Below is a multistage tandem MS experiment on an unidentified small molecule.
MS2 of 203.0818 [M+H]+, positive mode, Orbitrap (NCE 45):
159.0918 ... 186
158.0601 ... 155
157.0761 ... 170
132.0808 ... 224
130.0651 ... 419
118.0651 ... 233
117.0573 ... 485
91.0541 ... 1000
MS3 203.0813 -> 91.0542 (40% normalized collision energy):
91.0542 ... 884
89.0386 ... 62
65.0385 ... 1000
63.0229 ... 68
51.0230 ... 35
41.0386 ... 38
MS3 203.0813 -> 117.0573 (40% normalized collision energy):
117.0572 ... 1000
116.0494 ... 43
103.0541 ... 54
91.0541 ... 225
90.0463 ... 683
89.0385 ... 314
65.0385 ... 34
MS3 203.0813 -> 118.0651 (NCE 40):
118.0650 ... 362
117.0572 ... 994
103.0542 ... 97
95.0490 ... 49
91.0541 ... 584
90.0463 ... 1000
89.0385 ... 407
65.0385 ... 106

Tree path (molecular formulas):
C11H11N2O2+ -(C4H4N2O2)-> C7H7+
Formula	C11H10N2O2
Smiles	O=C(O)c1cnn(-c2ccccc2C)c1
Name	1-(O-tolyl)-1H-pyrazole-4-carboxylic acid
